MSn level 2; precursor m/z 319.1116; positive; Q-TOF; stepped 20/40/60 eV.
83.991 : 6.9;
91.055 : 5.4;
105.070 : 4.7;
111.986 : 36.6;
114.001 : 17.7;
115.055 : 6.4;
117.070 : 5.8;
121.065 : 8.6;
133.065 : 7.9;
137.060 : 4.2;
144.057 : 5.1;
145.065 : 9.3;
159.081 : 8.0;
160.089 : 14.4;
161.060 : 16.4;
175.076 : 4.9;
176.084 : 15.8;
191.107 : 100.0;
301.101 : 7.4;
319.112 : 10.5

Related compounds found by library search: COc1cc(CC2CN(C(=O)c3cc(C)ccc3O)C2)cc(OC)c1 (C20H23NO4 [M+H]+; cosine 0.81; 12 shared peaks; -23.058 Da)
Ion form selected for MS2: [M+H]+
Mass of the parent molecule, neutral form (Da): 318.1038
Candidate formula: C16H18N2O3S
What's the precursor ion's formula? C16H19N2O3S+
Annotation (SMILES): COc1cc(CC2CN(C(=O)c3cscn3)C2)cc(OC)c1
Best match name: 4-{3-[(3,5-dimethoxyphenyl)methyl]azetidine-1-carbonyl}-1,3-thiazole
